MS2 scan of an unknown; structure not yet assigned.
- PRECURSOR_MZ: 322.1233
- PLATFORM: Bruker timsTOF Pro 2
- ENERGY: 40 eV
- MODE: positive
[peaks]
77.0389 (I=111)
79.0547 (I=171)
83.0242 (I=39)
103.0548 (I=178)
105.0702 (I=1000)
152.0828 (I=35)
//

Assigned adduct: [M+H]+. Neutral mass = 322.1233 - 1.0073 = 321.1160 Da.
Accurate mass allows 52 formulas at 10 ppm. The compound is C15H19N3O3S (+4.1 ppm, 8 rings plus double bonds).
The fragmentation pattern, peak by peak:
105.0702 C8H9+, loss of C7H11N3O3S
103.0548 C8H7+, loss of C7H13N3O3S
83.0242 C3H3N2O+, loss of C12H17NO2S
79.0547 C6H7+, loss of C9H13N3O3S
77.0389 C6H5+, loss of C9H15N3O3S; phenyl
Taken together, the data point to CCc1ccccc1S(=O)(=O)N1CCC(c2nc(C)no2)C1 (C15H19N3O3S).
